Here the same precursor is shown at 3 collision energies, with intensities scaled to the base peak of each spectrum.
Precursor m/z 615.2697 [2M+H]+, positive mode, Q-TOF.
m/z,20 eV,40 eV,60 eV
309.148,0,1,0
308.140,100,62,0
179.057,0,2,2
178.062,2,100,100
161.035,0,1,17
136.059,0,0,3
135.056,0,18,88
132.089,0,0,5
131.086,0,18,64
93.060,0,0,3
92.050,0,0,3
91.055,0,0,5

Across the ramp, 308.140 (C18H18N3O2+) is the base peak at the low end and 178.062 (C8H8N3O2+) at the high end.
Chemical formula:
C18H17N3O2
SMILES:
CC1(NC(=O)c2ccc3[nH]c(=O)[nH]c3c2)Cc2ccccc2C1
